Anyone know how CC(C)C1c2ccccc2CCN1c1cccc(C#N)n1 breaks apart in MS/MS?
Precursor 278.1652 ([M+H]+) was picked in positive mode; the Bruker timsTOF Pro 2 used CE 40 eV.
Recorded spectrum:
mz: 117.0706,115.0550,91.0548,132.0565,131.0862,105.0705,129.0708,130.0776,159.1176,144.0941,103.0298,103.0550
Abund: 100,22,17,15,13,12,7,4,4,4,3,3
